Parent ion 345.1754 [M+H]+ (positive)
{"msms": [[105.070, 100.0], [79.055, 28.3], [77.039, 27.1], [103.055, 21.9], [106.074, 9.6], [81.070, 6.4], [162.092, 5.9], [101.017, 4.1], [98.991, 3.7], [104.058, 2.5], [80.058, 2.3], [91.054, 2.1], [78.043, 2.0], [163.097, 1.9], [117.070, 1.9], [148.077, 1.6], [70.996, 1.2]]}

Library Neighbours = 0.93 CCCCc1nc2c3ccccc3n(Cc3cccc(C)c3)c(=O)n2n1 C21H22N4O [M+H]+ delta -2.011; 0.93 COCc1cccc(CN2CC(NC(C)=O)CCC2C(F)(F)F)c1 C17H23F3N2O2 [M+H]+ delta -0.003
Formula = C18H24N4OS
Smiles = C1CCC(CNC(=O)c2snnc2C)(NC(C)c2ccccc2)C1
Instrument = Bruker timsTOF Pro 2
Collision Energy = 60 eV
Ccs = 184.8
